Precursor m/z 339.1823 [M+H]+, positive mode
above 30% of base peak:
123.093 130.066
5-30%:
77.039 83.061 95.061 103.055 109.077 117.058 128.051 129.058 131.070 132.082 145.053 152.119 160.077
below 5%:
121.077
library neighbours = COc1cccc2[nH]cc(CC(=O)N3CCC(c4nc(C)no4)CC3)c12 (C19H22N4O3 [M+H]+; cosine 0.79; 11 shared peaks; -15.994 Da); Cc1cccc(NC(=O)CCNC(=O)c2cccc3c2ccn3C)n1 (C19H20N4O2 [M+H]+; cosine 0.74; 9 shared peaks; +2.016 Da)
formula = C19H22N4O2
groups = amide, methoxy, benzene ring, indole, pyrrolidine, imidazole
smiles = COc1cccc2[nH]cc(CC(=O)N3CCC(c4nccn4C)C3)c12
instrument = Bruker timsTOF Pro 2
collision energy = 60 eV
ccs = 174.3
